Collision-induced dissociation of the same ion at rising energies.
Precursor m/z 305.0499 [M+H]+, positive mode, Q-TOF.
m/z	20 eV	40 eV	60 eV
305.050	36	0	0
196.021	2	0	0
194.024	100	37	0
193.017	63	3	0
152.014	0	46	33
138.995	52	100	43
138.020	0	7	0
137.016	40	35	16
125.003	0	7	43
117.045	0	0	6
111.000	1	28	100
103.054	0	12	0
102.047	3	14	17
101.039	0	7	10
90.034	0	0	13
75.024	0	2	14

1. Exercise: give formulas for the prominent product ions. 193.017 C9H6ClN2O+; 111.000 C6H4Cl+
2. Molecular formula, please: C15H10ClFN2O2
3. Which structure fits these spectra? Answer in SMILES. Fc1ccccc1OCc1nnc(-c2cccc(Cl)c2)o1
